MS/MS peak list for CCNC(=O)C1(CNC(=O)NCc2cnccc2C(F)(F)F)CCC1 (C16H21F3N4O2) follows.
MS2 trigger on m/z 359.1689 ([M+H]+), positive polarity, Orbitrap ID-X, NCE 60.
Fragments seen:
mass: 44.013 46.065 55.054 67.054 84.081 148.037 160.037 203.043
rel_int: 59 80 80 999 374 84 252 100
assignment: [CH2NO+] [C2H8N+] [C4H7+] [C5H7+] [C5H10N+] [C6H5F3N+] [C7H5F3N+] [C8H6F3N2O+]
